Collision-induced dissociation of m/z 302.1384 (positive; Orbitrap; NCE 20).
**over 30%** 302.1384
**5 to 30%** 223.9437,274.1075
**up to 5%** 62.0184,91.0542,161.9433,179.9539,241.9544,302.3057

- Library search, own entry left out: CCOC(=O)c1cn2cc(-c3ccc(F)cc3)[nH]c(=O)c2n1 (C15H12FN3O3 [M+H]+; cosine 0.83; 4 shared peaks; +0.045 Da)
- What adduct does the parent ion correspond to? [M+H]+
- What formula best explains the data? C17H19NO4
- Observed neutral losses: C2H4 (ethylene) to 274.1075
- Structural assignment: CCOc1coc(C(=O)NCCCc2ccccc2)cc1=O
